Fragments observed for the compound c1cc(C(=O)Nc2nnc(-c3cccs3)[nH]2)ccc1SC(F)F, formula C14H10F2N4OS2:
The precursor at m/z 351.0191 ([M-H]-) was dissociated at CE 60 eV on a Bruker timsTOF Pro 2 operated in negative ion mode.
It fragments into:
[108.0035,15] | [118.9964,3] [C7H3S-] | [134.0075,7] [C7H4NS-] | [135.0023,3] [C6H3N2S-] | [162.0018,2] [C8H4NOS-] | [164.0158,13] | [191.0031,100] [C7H3N4OS-] | [229.0025,2] | [299.0064,7] [C13H7N4OS2-]
Ion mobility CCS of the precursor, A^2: 179.9
